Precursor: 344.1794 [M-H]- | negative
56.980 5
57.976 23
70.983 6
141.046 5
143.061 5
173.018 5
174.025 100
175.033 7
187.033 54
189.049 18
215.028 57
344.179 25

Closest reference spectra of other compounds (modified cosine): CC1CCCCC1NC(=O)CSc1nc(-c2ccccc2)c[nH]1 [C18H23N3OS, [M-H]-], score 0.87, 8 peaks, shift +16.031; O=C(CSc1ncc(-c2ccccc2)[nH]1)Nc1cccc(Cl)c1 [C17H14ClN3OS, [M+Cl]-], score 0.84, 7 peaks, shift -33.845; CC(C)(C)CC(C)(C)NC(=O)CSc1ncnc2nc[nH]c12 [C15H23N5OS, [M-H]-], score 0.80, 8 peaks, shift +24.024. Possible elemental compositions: C9H25F2N9OS (-1.2 ppm), C19H27N3OS (-2.3 ppm), C13H26F3N3O4 (-2.5 ppm), C14H30F2NO4P (-4.0 ppm); 19 CHNOPSFCl formulas within 5 ppm. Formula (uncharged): C19H27N3OS. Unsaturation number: 8. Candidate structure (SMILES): CC(C)(C)CC(C)(C)NC(=O)CSc1ncc(-c2ccccc2)[nH]1. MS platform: Orbitrap ID-X, MSn scans merged into one pseudo-MS2. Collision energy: NCE 20/40/45/60 merged.
